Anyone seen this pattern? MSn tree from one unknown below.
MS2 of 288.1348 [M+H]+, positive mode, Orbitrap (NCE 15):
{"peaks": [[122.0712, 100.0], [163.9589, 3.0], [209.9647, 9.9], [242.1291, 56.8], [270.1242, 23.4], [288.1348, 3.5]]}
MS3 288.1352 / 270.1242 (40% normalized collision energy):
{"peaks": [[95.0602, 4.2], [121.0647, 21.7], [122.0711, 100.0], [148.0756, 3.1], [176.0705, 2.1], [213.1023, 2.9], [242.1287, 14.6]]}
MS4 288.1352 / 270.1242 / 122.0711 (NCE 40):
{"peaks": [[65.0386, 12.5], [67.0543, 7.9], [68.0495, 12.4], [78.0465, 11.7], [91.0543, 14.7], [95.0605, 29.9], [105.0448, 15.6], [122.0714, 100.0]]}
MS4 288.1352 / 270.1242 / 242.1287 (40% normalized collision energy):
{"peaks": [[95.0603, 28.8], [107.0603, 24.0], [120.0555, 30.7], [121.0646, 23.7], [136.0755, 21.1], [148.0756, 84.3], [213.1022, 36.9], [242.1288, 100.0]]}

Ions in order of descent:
C15H18N3O3+, minus H2O gives C15H16N3O2+, minus C9H8O2 gives C6H8N3+
C15H18N3O3+, minus H2O gives C15H16N3O2+, minus CO gives C14H16N3O+
formula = C15H17N3O3
smiles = COc1cccc(C(O)C(=O)N2CCc3cn[nH]c3C2)c1
